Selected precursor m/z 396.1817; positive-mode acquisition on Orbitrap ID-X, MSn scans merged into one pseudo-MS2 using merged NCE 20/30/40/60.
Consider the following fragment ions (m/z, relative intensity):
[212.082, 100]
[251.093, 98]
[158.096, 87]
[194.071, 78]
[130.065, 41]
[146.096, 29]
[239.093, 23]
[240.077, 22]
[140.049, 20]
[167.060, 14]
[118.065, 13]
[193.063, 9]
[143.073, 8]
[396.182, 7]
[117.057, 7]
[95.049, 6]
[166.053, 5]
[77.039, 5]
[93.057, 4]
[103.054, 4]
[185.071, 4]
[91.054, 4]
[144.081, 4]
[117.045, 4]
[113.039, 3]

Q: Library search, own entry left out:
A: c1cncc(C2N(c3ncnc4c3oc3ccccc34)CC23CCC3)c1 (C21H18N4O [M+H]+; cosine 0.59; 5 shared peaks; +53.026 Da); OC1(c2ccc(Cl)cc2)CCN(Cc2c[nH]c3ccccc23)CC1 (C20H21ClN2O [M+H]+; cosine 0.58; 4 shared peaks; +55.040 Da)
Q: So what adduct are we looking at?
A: [M+H]+
Q: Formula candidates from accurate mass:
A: C24H21N5O (-0.5 ppm), C16H23ClFN9 (-1.2 ppm), C15H26F5NO5 (+3.3 ppm), C12H24F2N9O2P (-3.6 ppm); 42 CHNOPSFCl formulas within 5 ppm
Q: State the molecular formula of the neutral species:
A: C24H21N5O
Q: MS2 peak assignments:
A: 251.093 C14H11N4O+; 212.082 C12H10N3O+; 194.071 C12H8N3+; 158.096 C11H12N+; 130.065 C9H8N+
Q: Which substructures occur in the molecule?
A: amide; pyridine
Q: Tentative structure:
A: O=C(c1cc(-c2cnc3[nH]ccc3c2)ccn1)N1CC2(CCC2)C1c1cccnc1
